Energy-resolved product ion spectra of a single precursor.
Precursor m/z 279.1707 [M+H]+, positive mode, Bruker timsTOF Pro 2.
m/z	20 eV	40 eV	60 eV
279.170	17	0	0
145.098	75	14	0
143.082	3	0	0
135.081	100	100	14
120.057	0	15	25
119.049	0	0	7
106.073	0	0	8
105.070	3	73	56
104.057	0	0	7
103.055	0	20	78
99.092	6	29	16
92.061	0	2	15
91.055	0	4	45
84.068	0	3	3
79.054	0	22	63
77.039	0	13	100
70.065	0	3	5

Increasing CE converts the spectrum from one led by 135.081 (C9H11O+) to one led by 77.039 (C6H5+).
{"fragments": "145.098 C6H13N2O2+; 135.081 C9H11O+; 120.057 C8H8O+; 105.070 C8H9+; 103.055 C8H7+; 99.092 C5H11N2+; 91.055 C7H7+; 79.054 C6H7+", "formula": "C15H22N2O3", "name": "2-{4-[1-(3-methoxyphenyl)ethyl]piperazin-1-yl}acetic acid", "smiles": "COc1cccc(C(C)N2CCN(CC(=O)O)CC2)c1"}
